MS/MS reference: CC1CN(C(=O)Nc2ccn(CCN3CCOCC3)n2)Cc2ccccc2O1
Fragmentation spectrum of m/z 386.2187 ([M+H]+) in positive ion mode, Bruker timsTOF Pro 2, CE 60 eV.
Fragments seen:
strong (>30%): 114.092 [C6H12NO+]
medium (5-30%): 70.066 [C4H8N+] 84.082 [C5H10N+]
weak (<5%): 86.097 [C5H12N+] 107.050 [C7H7O+]
